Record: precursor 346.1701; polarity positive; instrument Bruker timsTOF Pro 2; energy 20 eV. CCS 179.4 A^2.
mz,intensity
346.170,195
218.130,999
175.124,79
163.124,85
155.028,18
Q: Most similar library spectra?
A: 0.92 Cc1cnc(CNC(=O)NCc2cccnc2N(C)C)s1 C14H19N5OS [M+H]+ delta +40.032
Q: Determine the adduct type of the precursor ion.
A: [M+H]+
Q: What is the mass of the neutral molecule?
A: 345.1623
Q: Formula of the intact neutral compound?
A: C17H23N5OS
Q: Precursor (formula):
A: C17H24N5OS+
Q: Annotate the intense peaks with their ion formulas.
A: 218.130 C12H16N3O+, 175.124 C11H15N2+, 163.124 C10H15N2+
Q: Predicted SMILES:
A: CC(NC(=O)NCc1cccnc1N1CCCCC1)c1nccs1
